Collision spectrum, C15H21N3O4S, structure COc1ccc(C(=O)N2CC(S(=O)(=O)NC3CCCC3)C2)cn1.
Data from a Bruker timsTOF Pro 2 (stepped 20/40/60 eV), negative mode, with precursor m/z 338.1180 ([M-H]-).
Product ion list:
strong (>30%): 274.156 338.117 [C15H20N3O4S-]
medium (5-30%): 76.019 [C5H2N-] 108.046 [C6H6NO-] 110.097 148.043 [C5H10NO2S-]
weak (<5%): 147.033 [C8H5NO2-] 258.126
